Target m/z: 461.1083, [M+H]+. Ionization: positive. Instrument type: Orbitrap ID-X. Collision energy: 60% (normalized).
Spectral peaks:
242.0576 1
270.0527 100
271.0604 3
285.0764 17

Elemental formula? C22H20O11. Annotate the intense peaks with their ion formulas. 285.0764 C16H13O5+, 270.0527 C15H10O5+. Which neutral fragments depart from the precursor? C6H8O6 (an anhydro-hexuronic acid) to 285.0764. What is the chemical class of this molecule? Phenylpropanoids and polyketides > Flavonoids > Flavonoid glycosides. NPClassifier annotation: Shikimates and Phenylpropanoids; Flavonoids; Flavones. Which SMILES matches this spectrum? COc1c(OC2OC(C(=O)O)C(O)C(O)C2O)cc(O)c2c(=O)cc(-c3ccccc3)oc12. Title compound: Wogonoside. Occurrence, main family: Lamiaceae.
